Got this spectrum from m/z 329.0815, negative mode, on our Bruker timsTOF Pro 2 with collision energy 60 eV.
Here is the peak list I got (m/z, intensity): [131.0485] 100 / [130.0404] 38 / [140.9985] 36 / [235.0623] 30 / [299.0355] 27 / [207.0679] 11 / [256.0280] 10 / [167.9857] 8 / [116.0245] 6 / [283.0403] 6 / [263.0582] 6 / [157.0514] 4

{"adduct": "[M-H]-", "neutral_mass": "330.0884", "candidate_formulas": "C16H15ClN4O2 (+1.3 ppm), C15H23O2PS2 (+3.2 ppm), C14H11FN6O3 (+3.4 ppm), C12H13F3N6S (+4.0 ppm), C10H15F4N4O2P (+5.8 ppm); 83 CHNOPSFCl formulas within 10 ppm", "formula": "C16H15ClN4O2", "smiles": "CCOc1c(Cl)cccc1NC(=O)c1cnc2[nH]c(C)nc2c1", "name": "N-(3-chloro-2-ethoxyphenyl)-2-methyl-3H-imidazo[4,5-b]pyridine-6-carboxamide"}
